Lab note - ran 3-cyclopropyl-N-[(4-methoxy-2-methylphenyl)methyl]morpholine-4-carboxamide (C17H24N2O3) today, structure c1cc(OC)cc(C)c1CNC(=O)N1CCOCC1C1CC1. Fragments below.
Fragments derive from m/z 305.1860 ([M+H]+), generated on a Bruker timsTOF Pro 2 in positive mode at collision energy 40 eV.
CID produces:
intense: 124.0764 135.0812
moderate: 96.0815 105.0705 154.0871
faint: 70.0299 72.0456 77.0395 79.0550 82.0663 86.0609 91.0550 103.0547 112.0767 126.0919
